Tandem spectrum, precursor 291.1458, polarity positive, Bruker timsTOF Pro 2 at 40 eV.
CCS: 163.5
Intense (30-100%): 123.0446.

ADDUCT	[M+H]+
FORMULA	C14H18N4O3
FRAGMENTS	123.0446 C7H7O2+
SMILES	Cc1coc(C)c1C(=O)N1CCC(O)(Cn2ccnn2)C1
